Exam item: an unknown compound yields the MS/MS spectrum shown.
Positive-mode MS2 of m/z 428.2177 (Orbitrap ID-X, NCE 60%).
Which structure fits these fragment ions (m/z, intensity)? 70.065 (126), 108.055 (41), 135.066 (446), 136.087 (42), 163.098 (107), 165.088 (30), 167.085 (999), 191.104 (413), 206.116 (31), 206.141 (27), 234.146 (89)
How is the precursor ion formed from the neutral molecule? [M+H]+
What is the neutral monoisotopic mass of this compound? 427.2121
Neutral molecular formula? C24H25N7O
Number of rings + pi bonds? 16
What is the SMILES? CCn1nnc2c(N3CCN(C(=O)Cc4ccc(-c5ccccc5)cc4)CC3)ncnc21
